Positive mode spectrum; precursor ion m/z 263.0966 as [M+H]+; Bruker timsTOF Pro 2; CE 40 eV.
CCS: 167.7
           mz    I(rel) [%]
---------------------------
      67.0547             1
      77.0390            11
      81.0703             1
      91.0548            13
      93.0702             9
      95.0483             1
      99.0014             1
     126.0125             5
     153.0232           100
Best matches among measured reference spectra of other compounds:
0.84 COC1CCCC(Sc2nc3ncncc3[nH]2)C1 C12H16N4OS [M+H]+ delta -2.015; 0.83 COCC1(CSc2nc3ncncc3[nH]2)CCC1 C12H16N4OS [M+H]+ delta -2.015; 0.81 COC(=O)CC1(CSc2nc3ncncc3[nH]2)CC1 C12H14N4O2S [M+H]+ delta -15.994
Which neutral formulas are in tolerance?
C12H14N4OS (+1.9 ppm), C9H15FN4O2S (-2.5 ppm), C11H16ClFN2O2 (+3.4 ppm); 23 CHNOPSFCl formulas within 10 ppm
Formula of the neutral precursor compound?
C12H14N4OS
What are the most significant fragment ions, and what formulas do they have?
153.0232 C5H5N4S+, 91.0548 C7H7+, 77.0390 C6H5+
Which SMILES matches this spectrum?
c1ncc2[nH]c(SCC3CC4CCC3O4)nc2n1
